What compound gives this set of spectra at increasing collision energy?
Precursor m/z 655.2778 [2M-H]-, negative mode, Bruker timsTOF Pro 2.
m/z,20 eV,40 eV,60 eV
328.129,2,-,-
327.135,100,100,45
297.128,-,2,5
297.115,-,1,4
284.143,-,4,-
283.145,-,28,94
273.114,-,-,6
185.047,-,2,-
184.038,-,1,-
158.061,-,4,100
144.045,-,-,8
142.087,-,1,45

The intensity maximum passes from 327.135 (C18H19N2O4-) at low energy to 158.061 (C10H8NO-) at high energy.
Formula: C18H20N2O4
Smiles: CC1CN(C(=O)Cn2ccc(=O)c3ccccc32)CC1(C)C(=O)O
